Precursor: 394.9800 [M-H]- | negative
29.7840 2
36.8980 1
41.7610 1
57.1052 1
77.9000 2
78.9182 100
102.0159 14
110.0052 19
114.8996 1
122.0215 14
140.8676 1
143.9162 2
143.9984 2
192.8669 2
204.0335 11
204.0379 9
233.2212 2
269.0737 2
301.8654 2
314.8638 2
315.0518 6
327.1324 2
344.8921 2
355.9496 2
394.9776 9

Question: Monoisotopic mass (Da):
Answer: 395.9867
Question: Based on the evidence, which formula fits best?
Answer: C12H12BrF3N4OS
Question: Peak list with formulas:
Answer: 315.0518 C12H10F3N4OS-, 78.9182 Br-
Question: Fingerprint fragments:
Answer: 78.9182 = bromide
Question: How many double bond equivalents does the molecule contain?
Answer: 7
Question: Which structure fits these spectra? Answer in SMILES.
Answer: Cn1ncc(C(F)(F)F)c1CNC(=O)NCc1ccc(Br)s1
Question: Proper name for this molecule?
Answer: 1-[(5-bromothiophen-2-yl)methyl]-3-{[1-methyl-4-(trifluoromethyl)-1H-pyrazol-5-yl]methyl}urea
Question: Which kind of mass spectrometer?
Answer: Bruker timsTOF Pro 2
Question: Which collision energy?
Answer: 20/40/60 eV combined
Question: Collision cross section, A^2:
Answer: 176.8
